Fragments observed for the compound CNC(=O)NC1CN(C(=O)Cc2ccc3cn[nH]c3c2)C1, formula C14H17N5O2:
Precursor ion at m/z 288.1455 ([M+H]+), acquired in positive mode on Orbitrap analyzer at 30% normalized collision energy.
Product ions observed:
tall (30-100%): 56.0492 113.0707 130.0974 131.0603 131.0813 159.0553. medium (5-30%): 73.0757.
